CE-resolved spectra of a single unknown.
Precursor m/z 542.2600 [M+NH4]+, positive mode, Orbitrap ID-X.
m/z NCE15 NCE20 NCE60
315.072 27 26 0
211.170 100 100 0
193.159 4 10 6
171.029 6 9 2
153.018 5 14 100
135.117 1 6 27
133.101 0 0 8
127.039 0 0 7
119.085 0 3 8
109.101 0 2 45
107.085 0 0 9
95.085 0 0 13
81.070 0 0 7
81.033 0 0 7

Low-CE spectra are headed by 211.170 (C13H23O2+); high-CE spectra are headed by 153.018 (C7H5O4+).
Formula	C26H36O11
Class	Fatty Acyls / Fatty acyl glycosides
Smiles	CC1=CC(=O)CC(C)(C)C1CCC(C)OC1OC(COC(=O)c2cc(O)c(O)c(O)c2)C(O)C(O)C1O
